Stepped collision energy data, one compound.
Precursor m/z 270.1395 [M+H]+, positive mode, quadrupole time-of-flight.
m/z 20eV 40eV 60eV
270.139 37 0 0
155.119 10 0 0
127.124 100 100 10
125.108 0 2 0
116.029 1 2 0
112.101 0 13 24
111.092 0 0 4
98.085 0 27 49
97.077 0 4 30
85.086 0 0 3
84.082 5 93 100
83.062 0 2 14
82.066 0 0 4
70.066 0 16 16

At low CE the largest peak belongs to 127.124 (C7H15N2+); by high CE, 84.082 (C5H10N+) is largest.
Key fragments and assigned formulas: 155.119 C8H15N2O+, 127.124 C7H15N2+, 112.101 C6H12N2+, 98.085 C5H10N2+, 97.077 C5H9N2+, 84.082 C5H10N+, 83.062 C4H7N2+, 70.066 C4H8N+
Give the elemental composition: C11H19N5OS
Q: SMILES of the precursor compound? CCN1CCN(CC(=O)Nc2nnc(C)s2)CC1
